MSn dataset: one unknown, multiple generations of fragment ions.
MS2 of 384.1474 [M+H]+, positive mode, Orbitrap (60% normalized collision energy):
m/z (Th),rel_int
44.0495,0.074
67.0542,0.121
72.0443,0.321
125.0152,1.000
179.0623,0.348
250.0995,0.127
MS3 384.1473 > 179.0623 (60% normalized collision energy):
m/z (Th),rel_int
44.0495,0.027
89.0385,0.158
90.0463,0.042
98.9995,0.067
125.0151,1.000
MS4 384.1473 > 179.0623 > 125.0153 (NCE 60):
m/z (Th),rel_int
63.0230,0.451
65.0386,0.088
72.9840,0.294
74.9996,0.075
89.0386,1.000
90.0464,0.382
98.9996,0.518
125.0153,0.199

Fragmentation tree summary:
C21H23ClN3O2+ -(C10H11N3O2)-> C11H12Cl+ -(C4H6)-> C7H6Cl+
Elemental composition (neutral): C21H22ClN3O2
Structure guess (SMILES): O=C(NCCn1cc(-c2ccco2)cn1)C1(c2ccc(Cl)cc2)CCCC1
